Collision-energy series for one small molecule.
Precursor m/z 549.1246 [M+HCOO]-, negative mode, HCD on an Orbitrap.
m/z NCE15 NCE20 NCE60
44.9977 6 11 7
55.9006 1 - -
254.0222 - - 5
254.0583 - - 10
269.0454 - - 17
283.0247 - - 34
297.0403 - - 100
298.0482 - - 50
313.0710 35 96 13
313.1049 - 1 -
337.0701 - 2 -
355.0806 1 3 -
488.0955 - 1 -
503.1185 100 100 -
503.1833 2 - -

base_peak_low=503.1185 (C24H23O12-); base_peak_high=297.0403 (C16H9O6-)
Formula: C24H24O12
Smiles: COC(=O)C1OC(Oc2cc3oc(-c4ccc(OC)cc4)cc(=O)c3c(O)c2OC)C(O)C(O)C1O
Name: Comanthosid A
Reported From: Comanthosphace japonica
